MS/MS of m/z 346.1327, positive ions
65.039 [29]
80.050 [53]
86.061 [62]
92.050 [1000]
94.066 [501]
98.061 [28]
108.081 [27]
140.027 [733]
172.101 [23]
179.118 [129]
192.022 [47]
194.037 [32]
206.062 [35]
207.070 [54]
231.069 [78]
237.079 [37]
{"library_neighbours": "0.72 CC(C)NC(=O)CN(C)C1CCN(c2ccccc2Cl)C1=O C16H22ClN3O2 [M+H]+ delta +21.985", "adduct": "[M+H]+", "neutral_mass": "345.1244", "formula": "C18H20ClN3O2", "fragments": "231.069 C13H12ClN2+; 179.118 C10H15N2O+; 140.027 C7H7ClN+; 94.066 C6H8N+; 92.050 C6H6N+", "groups": "lactam, alcohol, tertiary amine, benzene ring, pyridine, aryl chloride", "smiles": "O=C1C(N(CCO)Cc2cccnc2)CCN1c1ccccc1Cl", "instrument": "Bruker timsTOF Pro 2", "collision_energy": "40 eV", "ccs": "178.9"}
